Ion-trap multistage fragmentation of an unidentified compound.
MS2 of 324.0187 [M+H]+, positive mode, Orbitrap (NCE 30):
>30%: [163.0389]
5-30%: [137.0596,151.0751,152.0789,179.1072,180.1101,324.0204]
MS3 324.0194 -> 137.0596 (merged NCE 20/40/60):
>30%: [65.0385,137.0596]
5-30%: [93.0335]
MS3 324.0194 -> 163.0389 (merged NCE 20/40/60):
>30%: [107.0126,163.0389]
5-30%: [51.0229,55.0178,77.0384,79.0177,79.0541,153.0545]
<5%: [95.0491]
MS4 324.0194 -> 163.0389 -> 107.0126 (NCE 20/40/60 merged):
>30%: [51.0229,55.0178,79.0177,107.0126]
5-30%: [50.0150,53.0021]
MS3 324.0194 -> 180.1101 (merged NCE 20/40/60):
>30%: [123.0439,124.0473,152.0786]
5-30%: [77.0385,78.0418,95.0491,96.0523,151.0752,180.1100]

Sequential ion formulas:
C15H12Cl2NO3+ -(C7H3Cl2NO)-> C8H9O2+
C15H12Cl2NO3+ -(C6H5Cl2N)-> C9H7O3+ -(C3H4O)-> C6H3O2+
Composition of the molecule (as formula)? C15H11Cl2NO3. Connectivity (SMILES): O=C(Nc1cc(Cl)cc(Cl)c1)c1ccc2c(c1)OCCO2.
